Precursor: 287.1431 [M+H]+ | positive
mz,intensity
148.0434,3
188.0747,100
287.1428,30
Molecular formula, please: C13H22N2O3S. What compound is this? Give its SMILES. C=CCN(CC(=O)N1CCCC1)C1CCS(=O)(=O)C1. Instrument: Bruker timsTOF Pro 2. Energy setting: stepped 20/40/60 eV. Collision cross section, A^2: 165.0.
